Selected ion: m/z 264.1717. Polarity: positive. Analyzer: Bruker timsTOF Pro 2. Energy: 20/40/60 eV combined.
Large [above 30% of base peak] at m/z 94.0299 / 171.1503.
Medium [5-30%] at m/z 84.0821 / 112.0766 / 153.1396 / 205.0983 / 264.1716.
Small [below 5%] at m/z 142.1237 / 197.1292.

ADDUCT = [M+H]+
NEUTRAL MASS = 263.1634
PRECURSOR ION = C14H22N3O2+
DIAGNOSTIC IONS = 84.0821 = tetrahydropyridinium (piperidine type)
FORMULA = C14H21N3O2
RDBE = 6
SMILES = N1(C(=O)c2cc[nH]c2)CCCC(C(=O)NCCC)C1
